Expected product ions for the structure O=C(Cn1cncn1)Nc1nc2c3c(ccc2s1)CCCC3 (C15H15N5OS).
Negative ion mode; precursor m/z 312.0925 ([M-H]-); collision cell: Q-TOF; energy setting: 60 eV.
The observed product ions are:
+++ (>30%)	68.024 [C2H2N3-], 182.062, 188.016 [C10H6NOS-], 188.052, 200.017 [C11H6NOS-], 201.012 [C10H5N2OS-], 201.049 [C11H9N2S-], 202.032 [C11H8NOS-], 203.041, 203.063 [C11H11N2S-], 214.034 [C12H8NOS-], 216.050 [C12H10NOS-]
Ion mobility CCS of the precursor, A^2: 186.3
